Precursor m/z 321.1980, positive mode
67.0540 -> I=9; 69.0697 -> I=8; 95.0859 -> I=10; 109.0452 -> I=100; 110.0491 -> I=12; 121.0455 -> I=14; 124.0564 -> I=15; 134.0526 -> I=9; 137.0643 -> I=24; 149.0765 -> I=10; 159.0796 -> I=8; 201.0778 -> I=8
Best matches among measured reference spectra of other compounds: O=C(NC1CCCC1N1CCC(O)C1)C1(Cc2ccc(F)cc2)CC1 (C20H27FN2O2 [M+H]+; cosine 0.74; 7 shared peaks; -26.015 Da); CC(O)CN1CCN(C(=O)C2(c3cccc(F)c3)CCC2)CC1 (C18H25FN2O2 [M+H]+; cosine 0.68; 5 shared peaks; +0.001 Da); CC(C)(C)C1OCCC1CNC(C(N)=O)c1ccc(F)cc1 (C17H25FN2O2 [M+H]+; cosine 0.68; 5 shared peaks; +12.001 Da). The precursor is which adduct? [M+H]+. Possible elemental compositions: C18H25FN2O2 (+2.2 ppm), C18H28N2OS (-4.7 ppm), C13H28N4O3S (+7.8 ppm), C15H26F6 (-9.8 ppm); 20 CHNOPSFCl formulas within 10 ppm. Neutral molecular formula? C18H25FN2O2. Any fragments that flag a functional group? 109.0452 = fluorobenzyl. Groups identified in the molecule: urea, benzene ring, aryl fluoride. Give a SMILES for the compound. N(CC1(c2ccc(F)cc2)CC1)C(=O)NC1CCOC(C)(C)C1. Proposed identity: 1-(2,2-dimethyloxan-4-yl)-3-{[1-(4-fluorophenyl)cyclopropyl]methyl}urea. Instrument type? Bruker timsTOF Pro 2. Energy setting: 60 eV. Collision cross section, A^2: 171.5.
